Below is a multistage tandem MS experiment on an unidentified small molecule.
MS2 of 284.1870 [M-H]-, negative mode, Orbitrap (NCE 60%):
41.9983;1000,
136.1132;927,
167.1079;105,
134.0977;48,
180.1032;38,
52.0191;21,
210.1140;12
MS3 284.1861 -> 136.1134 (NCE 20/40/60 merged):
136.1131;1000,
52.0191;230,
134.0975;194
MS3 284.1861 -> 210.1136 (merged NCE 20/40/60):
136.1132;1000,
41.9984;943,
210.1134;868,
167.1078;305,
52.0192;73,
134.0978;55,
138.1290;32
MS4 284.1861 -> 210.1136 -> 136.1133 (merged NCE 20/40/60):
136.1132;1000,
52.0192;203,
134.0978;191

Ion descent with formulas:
C15H26NO4- -(C6H12O4)-> C9H14N-
C15H26NO4- -(C4H10O)-> C11H16NO3- -(C2H2O3)-> C9H14N-
{"formula": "C15H27NO4", "smiles": "CC(C)(C)OC(=O)NC(CCC1CCCCC1)C(=O)O"}
